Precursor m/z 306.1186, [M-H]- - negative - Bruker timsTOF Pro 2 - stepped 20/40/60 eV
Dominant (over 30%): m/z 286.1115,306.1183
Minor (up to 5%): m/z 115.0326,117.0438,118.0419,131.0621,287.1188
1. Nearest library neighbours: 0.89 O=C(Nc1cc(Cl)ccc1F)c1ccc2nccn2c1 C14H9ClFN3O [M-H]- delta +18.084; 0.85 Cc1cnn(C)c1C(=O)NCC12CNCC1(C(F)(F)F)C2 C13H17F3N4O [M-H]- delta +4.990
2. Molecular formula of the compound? C11H16F3N5O2
3. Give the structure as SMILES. COC1CN(C(=O)N(C)CC(F)(F)F)CC1c1c[nH]nn1
4. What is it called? rac-(3R,4R)-3-methoxy-N-methyl-4-(1H-1,2,3-triazol-4-yl)-N-(2,2,2-trifluoroethyl)pyrrolidine-1-carboxamide
